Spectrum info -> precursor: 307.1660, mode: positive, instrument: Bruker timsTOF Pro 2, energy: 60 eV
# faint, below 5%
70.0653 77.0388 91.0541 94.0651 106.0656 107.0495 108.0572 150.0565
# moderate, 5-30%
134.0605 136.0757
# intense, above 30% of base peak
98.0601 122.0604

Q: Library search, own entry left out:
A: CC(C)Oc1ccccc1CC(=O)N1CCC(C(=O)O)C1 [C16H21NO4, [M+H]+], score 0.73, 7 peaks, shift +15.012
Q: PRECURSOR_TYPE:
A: [M+H]+
Q: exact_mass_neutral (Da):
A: 306.1580
Q: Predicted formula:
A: C16H22N2O4
Q: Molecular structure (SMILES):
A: N1(C)CCC(Oc2ccc(NC(=O)COCC)c(C)c2)C1=O
